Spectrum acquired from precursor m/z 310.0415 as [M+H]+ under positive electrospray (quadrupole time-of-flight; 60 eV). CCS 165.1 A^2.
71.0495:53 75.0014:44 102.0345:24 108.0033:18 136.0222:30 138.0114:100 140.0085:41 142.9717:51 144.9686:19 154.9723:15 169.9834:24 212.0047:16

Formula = C13H12ClN3O2S
Smiles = O=C(Nc1nsc(-c2ccccc2Cl)n1)C1CCCO1
